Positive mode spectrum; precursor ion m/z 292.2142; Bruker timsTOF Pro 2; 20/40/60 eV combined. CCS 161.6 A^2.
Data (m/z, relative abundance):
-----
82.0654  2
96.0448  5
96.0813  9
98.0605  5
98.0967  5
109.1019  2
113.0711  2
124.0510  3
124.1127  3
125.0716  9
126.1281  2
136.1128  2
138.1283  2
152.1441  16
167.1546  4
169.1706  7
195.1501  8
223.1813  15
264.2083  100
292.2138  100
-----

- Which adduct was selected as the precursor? [M+H]+
- Formula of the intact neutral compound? C15H25N5O
- Translate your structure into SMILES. CN1CCC(C2CCN(C(=O)Cc3cnnn3C)C2)CC1
- Compound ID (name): 2-(1-methyl-1H-1,2,3-triazol-5-yl)-1-[3-(1-methylpiperidin-4-yl)pyrrolidin-1-yl]ethan-1-one
